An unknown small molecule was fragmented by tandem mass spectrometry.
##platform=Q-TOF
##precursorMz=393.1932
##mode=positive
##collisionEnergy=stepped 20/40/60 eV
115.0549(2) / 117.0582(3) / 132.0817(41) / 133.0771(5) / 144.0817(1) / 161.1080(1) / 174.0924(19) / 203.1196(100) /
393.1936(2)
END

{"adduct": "[M+H]+", "formula": "C22H24N4O3", "smiles": "CCOc1ccc(-c2noc(CN3CCc4c(cccc4NC(C)=O)C3)n2)cc1"}
